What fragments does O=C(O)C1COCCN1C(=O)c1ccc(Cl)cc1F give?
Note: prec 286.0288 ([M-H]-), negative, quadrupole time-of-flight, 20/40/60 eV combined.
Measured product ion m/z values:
mass/charge | height | Annotation
108.985 | 0.33 | C6H2Cl-
128.991 | 1.00 | C6H3ClF-
172.981 | 0.36 | 
178.006 | 0.14 | C9H5ClNO-
192.022 | 0.25 | C10H7ClNO-
222.032 | 0.12 | C11H9ClNO2-
286.028 | 0.04 | C12H10ClFNO4-
